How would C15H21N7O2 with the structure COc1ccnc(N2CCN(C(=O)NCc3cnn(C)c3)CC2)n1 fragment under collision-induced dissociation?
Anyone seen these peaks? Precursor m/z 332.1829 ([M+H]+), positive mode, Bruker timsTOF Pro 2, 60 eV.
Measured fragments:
data = {68.0500: (2, "C4H6N+"), 78.0343: (2, "C5H4N+"), 83.0609: (11, "C4H7N2+"), 93.0446: (3, "C5H5N2+"), 95.0607: (100, "C5H7N2+"), 96.0448: (4, "C5H6NO+"), 109.0401: (16, "C5H5N2O+"), 124.0868: (4, "C6H10N3+"), 137.0596: 3, 138.0663: (2, "C6H8N3O+"), 152.0827: (22, "C7H10N3O+"), 178.0985: (4, "C9H12N3O+"), 179.0934: (4, "C8H11N4O+")}
